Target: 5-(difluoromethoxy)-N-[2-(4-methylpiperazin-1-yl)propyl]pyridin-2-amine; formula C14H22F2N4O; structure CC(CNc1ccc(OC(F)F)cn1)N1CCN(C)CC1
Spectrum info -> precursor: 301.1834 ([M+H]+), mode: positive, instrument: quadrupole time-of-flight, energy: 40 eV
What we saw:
(201.0838,100)
(160.0446,25)
(151.0869,15)
(141.1390,9)
(98.0963,6)
(101.1074,4)
(110.0476,4)
(173.0525,4)
(70.0648,3)
(134.0840,3)
Ion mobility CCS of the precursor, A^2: 164.1
